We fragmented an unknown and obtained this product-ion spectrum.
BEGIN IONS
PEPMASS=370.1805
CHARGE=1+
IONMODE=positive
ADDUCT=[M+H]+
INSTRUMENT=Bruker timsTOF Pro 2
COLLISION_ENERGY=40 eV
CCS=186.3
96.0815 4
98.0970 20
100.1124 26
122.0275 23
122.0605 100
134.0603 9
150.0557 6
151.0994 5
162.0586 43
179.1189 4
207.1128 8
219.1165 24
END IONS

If [M+H]+ is correct, the neutral compound is 370.1805 - 1.0073 = 369.1732 Da.
Elemental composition C17H27N3O4S (+2.7 ppm, RDBE 6), picked from 61 formulas within 10 ppm.
Given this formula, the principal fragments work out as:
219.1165 C9H19N2O2S+, loss of C8H9NO2
207.1128 C11H15N2O2+, loss of C6H13NO2S
162.0586 C6H12NO2S+, loss of C11H16N2O2
150.0557 C8H8NO2+, loss of C9H20N2O2S
134.0603 C8H8NO+, loss of C9H20N2O3S
122.0605 C7H8NO+, loss of C10H20N2O3S
122.0275 C3H8NO2S+, loss of C14H20N2O2
100.1124 C6H14N+, loss of C11H14N2O4S
98.0970 C6H12N+, loss of C11H16N2O4S
Best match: CCN(CC(=O)Nc1ccc(OC)cc1)S(=O)(=O)N1CCCCCC1 [C17H27N3O4S]
